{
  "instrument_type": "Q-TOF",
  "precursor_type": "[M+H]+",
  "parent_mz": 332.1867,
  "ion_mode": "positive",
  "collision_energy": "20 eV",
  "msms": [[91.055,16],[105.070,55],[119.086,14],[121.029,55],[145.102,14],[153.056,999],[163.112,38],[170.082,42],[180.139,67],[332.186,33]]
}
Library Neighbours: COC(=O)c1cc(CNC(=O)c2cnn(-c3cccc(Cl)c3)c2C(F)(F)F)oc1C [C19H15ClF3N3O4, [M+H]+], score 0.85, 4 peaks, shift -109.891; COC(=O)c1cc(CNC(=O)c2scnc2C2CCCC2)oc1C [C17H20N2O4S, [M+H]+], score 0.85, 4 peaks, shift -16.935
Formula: C19H25NO4
Fragments: 180.139 C11H18NO+; 153.056 C8H9O3+; 121.029 C7H5O2+
Groups: ester; alcohol; methoxy; secondary amine; benzene ring; furan
Smiles: Cc1oc(CNC(c2ccccc2)C(C)(C)CO)cc1C(=O)OC
